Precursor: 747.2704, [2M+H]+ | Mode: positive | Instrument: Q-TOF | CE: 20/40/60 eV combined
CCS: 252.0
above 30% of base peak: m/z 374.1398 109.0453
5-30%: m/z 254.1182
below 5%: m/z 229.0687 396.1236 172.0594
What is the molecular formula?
C20H20FNO5
Assigned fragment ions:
374.1398 C20H21FNO5+; 109.0453 C7H6F+
What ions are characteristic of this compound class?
109.0453 = fluorobenzyl
Best-matching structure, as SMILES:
O=C(O)CC1CN(C(=O)c2ccccc2OCc2ccc(F)cc2)CCO1
